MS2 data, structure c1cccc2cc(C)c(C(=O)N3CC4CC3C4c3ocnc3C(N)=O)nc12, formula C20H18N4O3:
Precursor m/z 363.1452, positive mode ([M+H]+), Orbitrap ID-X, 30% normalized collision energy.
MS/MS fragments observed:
- major: 160.0752
- moderate: 142.0652 [C10H8N+],151.0500 [C7H7N2O2+],160.0392 [C9H6NO2+],188.0699,199.0861 [C12H11N2O+]
